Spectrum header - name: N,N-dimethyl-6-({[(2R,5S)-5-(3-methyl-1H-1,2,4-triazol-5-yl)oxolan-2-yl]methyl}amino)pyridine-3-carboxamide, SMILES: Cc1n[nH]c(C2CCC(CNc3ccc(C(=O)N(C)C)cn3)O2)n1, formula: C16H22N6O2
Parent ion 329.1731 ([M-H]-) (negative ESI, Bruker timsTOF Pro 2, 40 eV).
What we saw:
w up to 5%: m/z 108.0553 329.1770 110.0355 148.0485
m 5 to 30%: m/z 164.0821 216.1135 190.0983 82.0405
s over 30%: m/z 122.0719
Ion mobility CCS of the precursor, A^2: 205.9
